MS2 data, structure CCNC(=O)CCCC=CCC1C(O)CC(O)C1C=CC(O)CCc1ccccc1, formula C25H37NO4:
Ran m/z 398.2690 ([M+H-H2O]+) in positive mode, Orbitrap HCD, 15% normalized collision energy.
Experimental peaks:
362.248 <100> "C25H32NO+"
46.065 <85> "C2H8N+"
196.170 <57> "C12H22NO+"
317.190 <48> "C23H25O+"
131.086 <47> "C10H11+"
158.118 <38>
117.070 <25> "C9H9+"
336.232 <25> "C23H30NO+"
